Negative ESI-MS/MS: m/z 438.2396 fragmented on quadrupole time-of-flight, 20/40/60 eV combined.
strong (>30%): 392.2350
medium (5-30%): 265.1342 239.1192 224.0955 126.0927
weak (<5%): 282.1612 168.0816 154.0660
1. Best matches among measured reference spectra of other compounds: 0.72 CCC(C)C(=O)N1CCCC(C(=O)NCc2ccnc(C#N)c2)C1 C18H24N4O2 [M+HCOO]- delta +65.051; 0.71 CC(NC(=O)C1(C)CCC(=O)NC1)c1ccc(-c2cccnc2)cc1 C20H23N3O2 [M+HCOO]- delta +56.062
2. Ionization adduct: [M+HCOO]-
3. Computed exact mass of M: 393.2416
4. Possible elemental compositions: C24H31N3O2 (-0.6 ppm), C16H33ClFN7O (-1.3 ppm), C17H31N9S (-2.3 ppm), C17H28FN9O (+3.3 ppm), C13H31N9O5 (-8.7 ppm); 34 CHNOPSFCl formulas within 10 ppm
5. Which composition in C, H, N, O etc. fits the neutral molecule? C24H31N3O2
6. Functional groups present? amide, benzene ring, pyridine
7. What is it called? 3-(cyclohexylformamido)-N-{1-[4-(pyridin-4-yl)phenyl]ethyl}butanamide
8. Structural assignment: CC(CC(=O)NC(C)c1ccc(-c2ccncc2)cc1)NC(=O)C1CCCCC1
